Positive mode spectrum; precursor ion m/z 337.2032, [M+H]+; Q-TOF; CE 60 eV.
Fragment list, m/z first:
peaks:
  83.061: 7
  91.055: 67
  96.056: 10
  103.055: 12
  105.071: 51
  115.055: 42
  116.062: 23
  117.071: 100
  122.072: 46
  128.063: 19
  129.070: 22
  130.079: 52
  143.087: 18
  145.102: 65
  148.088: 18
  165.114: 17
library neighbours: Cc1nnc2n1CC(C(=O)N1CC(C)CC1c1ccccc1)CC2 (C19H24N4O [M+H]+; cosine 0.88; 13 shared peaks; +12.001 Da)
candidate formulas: C17H33FOS2 (+0.7 ppm), C20H24N4O (+2.7 ppm), C12H25F5N4O (+3.2 ppm), C14H26F2N4O3 (-4.1 ppm), C13H29N4O4P (+9.8 ppm); 25 CHNOPSFCl formulas within 10 ppm
formula: C20H24N4O
diagnostic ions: 91.055 = benzyl/tropylium
smiles: O=C(C1CCc2ccccc2CC1)N1CCN(c2cccnn2)CC1
name: 3-(4-{6,7,8,9-tetrahydro-5H-benzo[7]annulene-7-carbonyl}piperazin-1-yl)pyridazine
